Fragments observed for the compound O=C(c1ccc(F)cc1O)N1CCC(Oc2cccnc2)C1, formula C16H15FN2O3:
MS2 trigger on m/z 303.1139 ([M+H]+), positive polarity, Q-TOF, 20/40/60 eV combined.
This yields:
ions = [(70.066, 11, "C4H8N+"), (83.030, 4, "C5H4F+"), (96.045, 100), (111.025, 3, "C6H4FO+"), (139.020, 25, "C7H4FO2+"), (165.103, 70), (208.077, 8, "C11H11FNO2+"), (303.115, 33, "C16H16FN2O3+")]
